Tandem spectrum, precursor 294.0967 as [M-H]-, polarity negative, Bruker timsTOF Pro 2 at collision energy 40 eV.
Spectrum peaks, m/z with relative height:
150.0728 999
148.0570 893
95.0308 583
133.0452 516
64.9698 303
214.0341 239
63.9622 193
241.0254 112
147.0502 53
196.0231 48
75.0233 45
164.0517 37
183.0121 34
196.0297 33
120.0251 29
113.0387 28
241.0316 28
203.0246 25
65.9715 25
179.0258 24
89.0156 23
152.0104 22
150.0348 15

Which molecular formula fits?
C15H18FNO2S
What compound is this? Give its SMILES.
C=CCC1(S(=O)(=O)NC2CCc3cc(F)ccc32)CC1
